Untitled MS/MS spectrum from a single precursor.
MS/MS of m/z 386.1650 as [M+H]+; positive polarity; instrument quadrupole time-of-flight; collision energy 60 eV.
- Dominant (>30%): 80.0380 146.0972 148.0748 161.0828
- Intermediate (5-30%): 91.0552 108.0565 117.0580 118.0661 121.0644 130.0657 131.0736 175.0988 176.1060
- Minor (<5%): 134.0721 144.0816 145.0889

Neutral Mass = 385.1572
Diagnostic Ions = 91.0552 = benzyl/tropylium
Formula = C19H23N5O2S
Smiles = CC(C)c1nnc2ccc(NS(=O)(=O)c3ccc4c(c3)N(C)CCC4)cn12
Name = 1-methyl-N-[3-(propan-2-yl)-[1,2,4]triazolo[4,3-a]pyridin-6-yl]-1,2,3,4-tetrahydroquinoline-7-sulfonamide
